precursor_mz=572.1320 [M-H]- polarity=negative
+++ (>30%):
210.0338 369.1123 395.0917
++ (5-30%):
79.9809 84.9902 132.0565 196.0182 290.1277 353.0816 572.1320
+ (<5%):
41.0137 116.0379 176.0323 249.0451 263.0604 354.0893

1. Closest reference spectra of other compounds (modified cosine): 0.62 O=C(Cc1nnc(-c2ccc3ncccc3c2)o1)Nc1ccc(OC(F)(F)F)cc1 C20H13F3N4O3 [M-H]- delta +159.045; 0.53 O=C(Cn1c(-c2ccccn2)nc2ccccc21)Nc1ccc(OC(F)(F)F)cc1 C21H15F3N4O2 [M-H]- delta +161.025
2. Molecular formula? C25H22F3N7O4S
3. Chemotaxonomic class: Amines
4. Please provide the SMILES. c1(N(C)c2ccc(NC(=O)Nc3ccc(OC(F)(F)F)cc3)cc2)ccnc(Nc2cccc(S(N)(=O)=O)c2)n1
5. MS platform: Orbitrap ID-X, MSn scans merged into one pseudo-MS2
6. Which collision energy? NCE 15/20/40/60 merged
